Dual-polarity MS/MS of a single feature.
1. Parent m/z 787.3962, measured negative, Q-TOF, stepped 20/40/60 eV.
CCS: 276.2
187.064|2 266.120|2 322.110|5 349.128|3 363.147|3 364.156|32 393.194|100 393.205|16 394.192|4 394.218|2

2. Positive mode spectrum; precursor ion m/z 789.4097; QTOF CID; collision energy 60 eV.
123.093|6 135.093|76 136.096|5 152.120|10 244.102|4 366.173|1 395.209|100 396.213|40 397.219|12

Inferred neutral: 394.2017 from 787.3962 as [2M-H]-; 394.2012 from 789.4097 as [2M+H]+
What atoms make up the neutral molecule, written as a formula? C22H26N4O3. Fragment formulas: from the [2M-H]- precursor, 393.194 C22H25N4O3-. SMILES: CCOc1cc2c(c3[nH]c(C(=O)NCc4ccc(N(C)C)nc4)cc13)OC(C)C2.
